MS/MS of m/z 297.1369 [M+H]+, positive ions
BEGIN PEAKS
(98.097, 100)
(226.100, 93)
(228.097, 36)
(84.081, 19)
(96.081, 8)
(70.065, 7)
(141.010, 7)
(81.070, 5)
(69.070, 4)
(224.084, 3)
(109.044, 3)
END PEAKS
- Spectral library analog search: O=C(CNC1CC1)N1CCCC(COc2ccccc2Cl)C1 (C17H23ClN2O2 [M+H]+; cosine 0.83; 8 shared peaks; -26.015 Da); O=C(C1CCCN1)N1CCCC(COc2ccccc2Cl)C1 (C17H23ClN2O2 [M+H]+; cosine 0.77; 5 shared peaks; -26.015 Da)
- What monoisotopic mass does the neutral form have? 296.1292
- Composition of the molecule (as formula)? C15H21ClN2O2
- Anyone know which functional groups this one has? amide; primary amine; benzene ring; piperidine; aryl chloride
- What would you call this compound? 2-amino-1-{3-[(2-chlorophenoxy)methyl]piperidin-1-yl}propan-1-one
- Candidate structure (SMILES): CC(N)C(=O)N1CCCC(COc2ccccc2Cl)C1
- Which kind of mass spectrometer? Bruker timsTOF Pro 2
- Energy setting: 40 eV
- Collision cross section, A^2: 164.6
